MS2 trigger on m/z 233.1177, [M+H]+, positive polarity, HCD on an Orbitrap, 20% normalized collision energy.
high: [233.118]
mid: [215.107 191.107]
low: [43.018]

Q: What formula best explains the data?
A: C14H16O3
Q: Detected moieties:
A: ketone; methoxy; benzene ring
Q: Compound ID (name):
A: Encecalin
Q: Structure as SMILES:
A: COc1cc2c(cc1C(C)=O)C=CC(C)(C)O2
Q: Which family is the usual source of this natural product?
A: Asteraceae
